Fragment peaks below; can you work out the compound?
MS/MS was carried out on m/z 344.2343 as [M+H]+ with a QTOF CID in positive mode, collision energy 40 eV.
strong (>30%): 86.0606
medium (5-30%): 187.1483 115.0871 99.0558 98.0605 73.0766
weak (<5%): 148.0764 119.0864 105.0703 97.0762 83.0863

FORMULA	C20H29N3O2
SMILES	O=C1CCN(C(=O)NCCc2ccc(C3CCCCC3)cc2)CCN1
